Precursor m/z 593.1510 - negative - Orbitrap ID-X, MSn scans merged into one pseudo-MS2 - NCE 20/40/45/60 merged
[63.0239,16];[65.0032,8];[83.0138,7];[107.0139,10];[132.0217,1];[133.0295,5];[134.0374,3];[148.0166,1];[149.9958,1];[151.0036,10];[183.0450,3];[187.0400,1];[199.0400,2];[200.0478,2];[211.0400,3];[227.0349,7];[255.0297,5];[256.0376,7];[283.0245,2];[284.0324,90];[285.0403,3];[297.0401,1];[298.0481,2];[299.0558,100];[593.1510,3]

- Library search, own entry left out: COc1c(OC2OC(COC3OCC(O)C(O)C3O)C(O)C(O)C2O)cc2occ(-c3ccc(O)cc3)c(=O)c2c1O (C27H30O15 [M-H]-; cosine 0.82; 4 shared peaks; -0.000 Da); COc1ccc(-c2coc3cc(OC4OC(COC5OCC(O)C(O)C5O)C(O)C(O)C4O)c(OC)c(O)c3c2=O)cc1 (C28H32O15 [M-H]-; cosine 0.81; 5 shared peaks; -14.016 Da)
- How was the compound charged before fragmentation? [M-H]-
- Which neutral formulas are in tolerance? C27H30O15 (-0.3 ppm), C22H30ClF3N8O2S2 (+1.5 ppm), C26H28ClF5N2O6 (+4.5 ppm); 454 CHNOPSFCl formulas within 5 ppm
- Elemental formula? C27H30O15
- Key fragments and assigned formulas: 299.0558 C16H11O6-; 284.0324 C15H8O6-; 151.0036 C7H3O4-; 107.0139 C6H3O2-; 63.0239 C5H3-
- Interpret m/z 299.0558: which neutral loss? C11H18O9
- Key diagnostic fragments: 151.0036 = flavonoid A-ring RDA ion (1,3A-)
- Based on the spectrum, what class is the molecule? Phenylpropanoids and polyketides / Flavonoids
- Assign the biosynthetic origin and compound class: Shikimates and Phenylpropanoids / Flavonoids / Flavones
- Structure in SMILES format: COc1cc(-c2cc(=O)c3c(O)cc(OC4OC(CO)C(O)C(O)C4OC4OCC(O)(CO)C4O)cc3o2)ccc1O
- Library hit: 3'-Methoxyapiin
- List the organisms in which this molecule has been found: Apium graveolens
